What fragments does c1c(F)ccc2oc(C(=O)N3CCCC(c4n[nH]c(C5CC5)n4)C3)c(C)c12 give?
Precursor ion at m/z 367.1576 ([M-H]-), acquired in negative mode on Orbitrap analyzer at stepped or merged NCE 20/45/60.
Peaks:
strong (>30%): 191.1298 [C10H15N4-] 367.1575 [C20H20FN4O2-]
medium (5-30%): 41.9981 [CNO-] 121.0455 [C8H6F-] 122.0721 [C6H8N3-] 149.0402 189.1140 [C10H13N4-] 217.1088 [C11H13N4O-]
